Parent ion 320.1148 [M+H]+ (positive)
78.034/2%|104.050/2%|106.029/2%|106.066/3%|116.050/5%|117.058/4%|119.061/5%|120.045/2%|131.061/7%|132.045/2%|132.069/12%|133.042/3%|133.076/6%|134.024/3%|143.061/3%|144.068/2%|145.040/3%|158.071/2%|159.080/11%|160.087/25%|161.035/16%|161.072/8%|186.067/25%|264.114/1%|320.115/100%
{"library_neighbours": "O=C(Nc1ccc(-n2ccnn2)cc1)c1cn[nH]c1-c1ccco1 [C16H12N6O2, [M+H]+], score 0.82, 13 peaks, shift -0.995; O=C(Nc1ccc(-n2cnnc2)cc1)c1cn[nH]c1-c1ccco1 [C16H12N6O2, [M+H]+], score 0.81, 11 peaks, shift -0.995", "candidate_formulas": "C17H13N5O2 (+1.9 ppm), C10H18FN7S2 (+8.2 ppm), C8H20F2N5O2PS (+10.0 ppm); 52 CHNOPSFCl formulas within 10 ppm", "formula": "C17H13N5O2", "precursor_ion": "C17H14N5O2+", "smiles": "O=C(Nc1ccc(-n2ccnc2)cc1)c1cn[nH]c1-c1ccco1", "instrument": "Bruker timsTOF Pro 2", "collision_energy": "stepped 20/40/60 eV", "ccs": "183.4"}
